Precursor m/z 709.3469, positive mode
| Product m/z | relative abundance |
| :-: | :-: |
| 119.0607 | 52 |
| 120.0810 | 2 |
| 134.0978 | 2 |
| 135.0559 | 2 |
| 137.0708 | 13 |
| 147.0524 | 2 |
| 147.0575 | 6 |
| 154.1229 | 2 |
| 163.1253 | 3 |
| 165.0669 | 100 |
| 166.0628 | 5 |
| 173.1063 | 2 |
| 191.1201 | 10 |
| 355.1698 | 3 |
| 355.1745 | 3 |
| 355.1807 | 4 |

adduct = [2M+H]+
formula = C19H22N4O3
groups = amide; lactam; benzene ring; piperazine; pyrazole
smiles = C1OCCC1c1n[nH]cc1C(=O)N1CCN(c2ccc(C)cc2)C(=O)C1
instrument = Bruker timsTOF Pro 2
collision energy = 60 eV
ccs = 264.8
